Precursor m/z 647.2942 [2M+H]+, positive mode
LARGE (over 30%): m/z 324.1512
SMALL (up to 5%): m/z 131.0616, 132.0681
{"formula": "C19H18FN3O", "rdbe": "12", "smiles": "c1ccnc2[nH]cc(CC(=O)N(Cc3ccccc3F)C3CC3)c12", "instrument": "Bruker timsTOF Pro 2", "collision_energy": "stepped 20/40/60 eV", "ccs": "245.4"}
